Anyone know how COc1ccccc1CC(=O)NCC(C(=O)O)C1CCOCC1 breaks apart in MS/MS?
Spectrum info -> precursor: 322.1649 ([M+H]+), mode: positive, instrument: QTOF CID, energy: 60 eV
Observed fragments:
65.0387, 0.05 (C5H5+)
67.0540, 0.02 (C5H7+)
77.0386, 0.05 (C6H5+)
83.0492, 0.07 (C5H7O+)
91.0543, 1.00 (C7H7+)
93.0700, 0.07 (C7H9+)
95.0493, 0.13 (C6H7O+)
121.0647, 0.16 (C8H9O+)
CCS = 174.3
